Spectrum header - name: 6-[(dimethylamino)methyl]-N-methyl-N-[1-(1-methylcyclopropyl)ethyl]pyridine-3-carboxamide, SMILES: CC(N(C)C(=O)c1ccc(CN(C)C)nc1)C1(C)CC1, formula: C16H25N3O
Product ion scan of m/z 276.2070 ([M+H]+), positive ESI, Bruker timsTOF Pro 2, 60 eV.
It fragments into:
M/Z: 137.071; 121.076; 117.045; 108.044; 94.065; 92.050; 91.042; 80.050
INTENSITY: 0.393; 0.924; 0.349; 0.459; 0.485; 1.000; 0.278; 0.456
CCS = 176.2
